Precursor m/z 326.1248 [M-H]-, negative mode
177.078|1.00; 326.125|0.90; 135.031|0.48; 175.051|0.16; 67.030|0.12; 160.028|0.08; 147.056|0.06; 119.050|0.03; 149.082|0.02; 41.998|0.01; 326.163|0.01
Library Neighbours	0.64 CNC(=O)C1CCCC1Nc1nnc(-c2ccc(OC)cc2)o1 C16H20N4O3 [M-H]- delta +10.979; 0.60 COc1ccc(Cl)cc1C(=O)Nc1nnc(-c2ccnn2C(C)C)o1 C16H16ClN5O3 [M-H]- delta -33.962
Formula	C16H17N5O3
Fragments	175.051 C9H7N2O2-, 160.028 C8H4N2O2-, 147.056 C8H7N2O-, 67.030 C3H3N2-
Smiles	COc1cccc(-c2nnc(NC(=O)c3ccnn3C(C)C)o2)c1
Instrument	Orbitrap ID-X
Collision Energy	merged NCE 20/45/60
